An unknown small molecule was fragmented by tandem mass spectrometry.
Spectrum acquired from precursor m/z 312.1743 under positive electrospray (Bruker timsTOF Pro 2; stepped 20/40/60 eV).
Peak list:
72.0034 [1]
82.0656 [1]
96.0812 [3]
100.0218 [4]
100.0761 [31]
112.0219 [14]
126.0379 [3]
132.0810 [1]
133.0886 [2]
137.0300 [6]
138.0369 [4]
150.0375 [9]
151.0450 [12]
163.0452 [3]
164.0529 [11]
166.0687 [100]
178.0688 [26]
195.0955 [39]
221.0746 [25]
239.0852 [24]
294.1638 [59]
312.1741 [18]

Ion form [M+H]+; neutral M computed as 312.1743 - 1.0073 = 311.1670.
Formula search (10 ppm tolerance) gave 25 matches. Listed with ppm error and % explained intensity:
C15H25N3O2S +0.9 ppm, 100%
C8H22FN9OS +5.8 ppm, 90%
C11H21N9S +9.5 ppm, 63%
Consensus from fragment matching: C15H25N3O2S (+0.9 ppm error, RDBE 5).
Fragment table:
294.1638 C15H24N3OS+, loss of water (H2O)
239.0852 C11H15N2O2S+, loss of C4H11N
221.0746 C11H13N2OS+, loss of C4H13NO
195.0955 C10H15N2S+, loss of C5H11NO2
178.0688 C10H12NS+, loss of C5H14N2O2
166.0687 C9H12NS+, loss of C6H14N2O2
151.0450 C8H9NS+, loss of C7H17N2O2
112.0219 C5H6NS+, loss of C10H20N2O2
100.0761 C5H10NO+, loss of C10H16N2OS
Formula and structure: C15H25N3O2S; Cc1csc(CC2(O)CCN(C(=O)N(C)C(C)C)CC2)n1
